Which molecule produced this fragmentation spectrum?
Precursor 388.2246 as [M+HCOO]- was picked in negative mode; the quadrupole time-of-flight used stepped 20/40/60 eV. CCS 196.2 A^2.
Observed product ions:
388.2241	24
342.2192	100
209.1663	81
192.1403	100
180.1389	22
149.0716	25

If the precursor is [M+HCOO]-, then M = 388.2246 - 44.9982 = 343.2264 Da.
Elemental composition C20H29N3O2 (+1.2 ppm, RDBE 8), picked from 20 formulas within 10 ppm.
The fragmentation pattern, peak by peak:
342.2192 C20H28N3O2-, loss of formic acid from the adduct (CH2O2)
209.1663 C12H21N2O-, loss of C9H9NO3
192.1403 C12H18NO-, loss of C9H12N2O3
180.1389 C11H18NO-, loss of C10H12N2O3
149.0716 C8H9N2O-, loss of C13H21NO3
Structure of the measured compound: 3-[(benzylcarbamoyl)amino]-N-(1-{bicyclo[2.2.1]heptan-2-yl}ethyl)propanamide, C20H29N3O2, CC(NC(=O)CCNC(=O)NCc1ccccc1)C1CC2CCC1C2.
